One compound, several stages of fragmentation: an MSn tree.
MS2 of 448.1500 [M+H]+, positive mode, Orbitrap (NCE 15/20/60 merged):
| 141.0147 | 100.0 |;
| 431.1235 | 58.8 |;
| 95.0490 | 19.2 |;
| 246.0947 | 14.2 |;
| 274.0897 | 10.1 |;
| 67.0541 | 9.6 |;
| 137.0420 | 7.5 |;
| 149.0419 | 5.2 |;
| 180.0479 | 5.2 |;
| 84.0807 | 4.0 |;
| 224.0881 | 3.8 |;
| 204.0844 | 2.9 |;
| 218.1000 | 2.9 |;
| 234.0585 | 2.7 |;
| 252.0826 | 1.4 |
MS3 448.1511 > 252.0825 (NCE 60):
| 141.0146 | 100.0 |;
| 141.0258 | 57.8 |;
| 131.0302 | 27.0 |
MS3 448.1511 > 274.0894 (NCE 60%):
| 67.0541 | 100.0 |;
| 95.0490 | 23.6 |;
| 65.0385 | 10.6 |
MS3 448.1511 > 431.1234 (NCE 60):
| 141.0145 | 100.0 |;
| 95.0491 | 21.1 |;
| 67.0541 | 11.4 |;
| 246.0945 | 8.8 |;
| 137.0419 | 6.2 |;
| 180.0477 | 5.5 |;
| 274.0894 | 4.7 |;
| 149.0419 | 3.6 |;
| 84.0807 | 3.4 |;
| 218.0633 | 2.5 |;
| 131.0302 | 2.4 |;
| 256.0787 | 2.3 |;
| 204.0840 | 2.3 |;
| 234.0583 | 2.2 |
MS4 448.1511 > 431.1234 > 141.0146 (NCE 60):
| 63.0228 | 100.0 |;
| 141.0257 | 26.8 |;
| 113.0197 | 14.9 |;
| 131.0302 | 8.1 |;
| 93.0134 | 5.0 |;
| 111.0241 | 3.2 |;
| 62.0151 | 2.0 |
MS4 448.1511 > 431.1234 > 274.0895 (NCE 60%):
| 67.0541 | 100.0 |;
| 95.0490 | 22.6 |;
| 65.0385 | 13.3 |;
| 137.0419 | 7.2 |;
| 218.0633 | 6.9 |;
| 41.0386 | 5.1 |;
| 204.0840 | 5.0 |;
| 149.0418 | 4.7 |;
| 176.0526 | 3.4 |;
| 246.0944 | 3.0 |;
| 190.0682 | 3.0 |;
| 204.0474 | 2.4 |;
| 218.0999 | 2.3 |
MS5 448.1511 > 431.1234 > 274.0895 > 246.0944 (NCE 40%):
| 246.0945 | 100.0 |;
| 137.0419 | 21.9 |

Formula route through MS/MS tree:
C22H24F2N3O3S+ -(C7H8F2N2O)-> C15H16NO2S+
C22H24F2N3O3S+ -(H3N)-> C22H21F2N2O3S+ -(C15H18N2O2S)-> C7H3F2O+
C22H24F2N3O3S+ -(H3N)-> C22H21F2N2O3S+ -(C7H5F2NO)-> C15H16NO2S+ -(CO)-> C14H16NOS+
Question: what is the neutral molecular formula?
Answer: C22H23F2N3O3S
Question: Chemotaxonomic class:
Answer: Benzoyl derivatives
Question: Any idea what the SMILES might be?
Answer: NC(=O)c1c(NC(=O)C2CCCN(C(=O)c3cc(F)cc(F)c3)C2)sc2c1CCCC2
